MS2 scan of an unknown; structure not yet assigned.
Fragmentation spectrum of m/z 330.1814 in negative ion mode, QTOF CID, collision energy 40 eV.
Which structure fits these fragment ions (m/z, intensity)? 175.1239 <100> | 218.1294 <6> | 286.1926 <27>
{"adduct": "[M-H]-", "formula": "C18H25N3O3", "smiles": "CC1CCCCN1c1cc(C(=O)N2CCC(C)(C(=O)O)C2)ccn1"}
